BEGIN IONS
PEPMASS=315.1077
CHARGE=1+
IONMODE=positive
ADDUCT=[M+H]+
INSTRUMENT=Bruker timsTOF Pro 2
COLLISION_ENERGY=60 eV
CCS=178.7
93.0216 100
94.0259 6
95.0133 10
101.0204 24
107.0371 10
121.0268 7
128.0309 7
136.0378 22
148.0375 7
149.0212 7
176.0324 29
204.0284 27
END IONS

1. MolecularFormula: C13H13F3N4O2
2. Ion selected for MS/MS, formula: C13H14F3N4O2+
3. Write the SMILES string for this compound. CN(C(=O)c1ccc(OCC(F)(F)F)nc1)c1cnn(C)c1
4. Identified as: N-methyl-N-(1-methyl-1H-pyrazol-4-yl)-6-(2,2,2-trifluoroethoxy)pyridine-3-carboxamide
